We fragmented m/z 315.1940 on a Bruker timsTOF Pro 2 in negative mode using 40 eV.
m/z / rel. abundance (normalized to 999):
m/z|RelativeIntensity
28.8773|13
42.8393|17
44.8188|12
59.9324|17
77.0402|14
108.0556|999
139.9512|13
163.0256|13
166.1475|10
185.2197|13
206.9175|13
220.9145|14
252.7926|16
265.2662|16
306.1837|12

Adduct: [M-H]-
Candidate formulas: C16H24N6O (+0.4 ppm), C21H26F2 (+3.2 ppm), C15H28F4O2 (-4.0 ppm), C11H24F4N6 (+4.5 ppm), C15H28N2O5 (+4.6 ppm); 16 CHNOPSFCl formulas within 10 ppm
State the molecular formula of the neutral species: C16H24N6O
Neutral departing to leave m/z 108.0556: C11H17N3O
Degrees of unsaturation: 8
Assigned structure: c1(C2CN(c3cc(COC)nc(C(C)(C)C)n3)C2)n[nH]c(C)n1
